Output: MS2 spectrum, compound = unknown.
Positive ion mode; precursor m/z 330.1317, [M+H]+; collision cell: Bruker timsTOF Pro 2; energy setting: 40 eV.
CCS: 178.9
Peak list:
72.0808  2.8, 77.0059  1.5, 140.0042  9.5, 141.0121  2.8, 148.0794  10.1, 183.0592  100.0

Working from [M+H]+: M = 330.1317 - 1.0073 = 329.1244 Da.
10 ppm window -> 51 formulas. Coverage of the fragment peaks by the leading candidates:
C9H18F3N7OS -0.4 ppm, 100%
C14H23N3O2S2 +3.8 ppm, 100%
C9H24ClN7S2 +6.4 ppm, 100%
C11H19N7O3S -7.9 ppm, 100%
On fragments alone C14H23N3O2S2 and C9H24ClN7S2 are a draw. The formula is C14H23N3O2S2 (+3.8 ppm, RDBE 5).
Interpreting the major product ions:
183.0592 C8H11N2OS+, loss of C6H13NOS
148.0794 C6H14NOS+, loss of C8H10N2OS
140.0042 C5H4N2OS+, loss of C9H20NOS
Fragment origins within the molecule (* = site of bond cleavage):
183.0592 *C(=O)Nc1ncc(CC(C)C)s1
148.0794 *N1CCS(=O)C(C)(C)C1
140.0042 *Cc1cnc(NC(*)=O)s1
Formula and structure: C14H23N3O2S2; CC(C)Cc1cnc(NC(=O)N2CCS(=O)C(C)(C)C2)s1
